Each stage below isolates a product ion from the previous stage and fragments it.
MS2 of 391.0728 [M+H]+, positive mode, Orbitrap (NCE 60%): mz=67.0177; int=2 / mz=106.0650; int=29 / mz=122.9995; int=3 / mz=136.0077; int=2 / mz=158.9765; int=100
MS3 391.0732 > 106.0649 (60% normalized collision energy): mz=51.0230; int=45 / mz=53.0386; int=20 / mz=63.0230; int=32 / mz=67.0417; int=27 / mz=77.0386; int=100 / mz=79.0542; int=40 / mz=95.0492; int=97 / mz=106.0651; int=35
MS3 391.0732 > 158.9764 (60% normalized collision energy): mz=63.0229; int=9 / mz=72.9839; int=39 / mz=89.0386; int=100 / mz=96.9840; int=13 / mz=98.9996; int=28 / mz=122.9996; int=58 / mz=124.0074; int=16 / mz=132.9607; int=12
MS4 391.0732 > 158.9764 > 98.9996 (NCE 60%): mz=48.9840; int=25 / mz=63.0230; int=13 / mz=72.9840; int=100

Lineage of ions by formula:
C18H17Cl2N4O2+ -(C11H9Cl2N3O2)-> C7H8N+
C18H17Cl2N4O2+ -(C11H12N4O2)-> C7H5Cl2+ -(C2HCl)-> C5H4Cl+
Based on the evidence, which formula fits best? C18H16Cl2N4O2
Assigned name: SCD inhibitor 1
Elucidated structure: Cc1c(C(=O)Nc2ccc(CO)cc2)nnn1Cc1ccc(Cl)c(Cl)c1
